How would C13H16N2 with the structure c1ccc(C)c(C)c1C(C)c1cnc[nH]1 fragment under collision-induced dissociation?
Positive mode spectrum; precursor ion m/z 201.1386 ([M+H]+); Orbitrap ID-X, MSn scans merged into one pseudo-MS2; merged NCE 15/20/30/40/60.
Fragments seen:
m/z	intensidade	atribuição
41.0385	0.02
42.0338	0.04
54.0337	0.05
67.0414	0.02
68.0492	0.26
95.0602	1.00	C5H7N2+
201.1386	0.13	C13H17N2+
